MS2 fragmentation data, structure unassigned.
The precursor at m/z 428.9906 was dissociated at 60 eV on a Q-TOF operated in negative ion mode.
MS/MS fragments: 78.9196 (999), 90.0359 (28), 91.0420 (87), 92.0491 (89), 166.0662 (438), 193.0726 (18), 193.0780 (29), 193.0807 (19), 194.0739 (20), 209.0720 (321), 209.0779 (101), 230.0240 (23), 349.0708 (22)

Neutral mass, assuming [M-H]-: 428.9906 + 1.0073 = 429.9979 Da.
Allowing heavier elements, C19H15BrN2O3S fits at -1.9 ppm (RDBE 13).
Working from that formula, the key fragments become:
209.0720 C13H9N2O-, loss of C6H5BrO2S
166.0662 C12H8N-, loss of C7H6BrNO3S
92.0491 C6H6N-, loss of C13H8BrNO3S
78.9196 Br-, loss of C19H14N2O3S; bromide
Rough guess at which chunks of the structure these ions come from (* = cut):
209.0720 *Nc1ccccc1C(=O)Nc1ccccc1
92.0491 *Nc1ccccc1
Output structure O=C(Nc1ccccc1)c1ccccc1NS(=O)(=O)c1ccccc1Br, formula C19H15BrN2O3S.
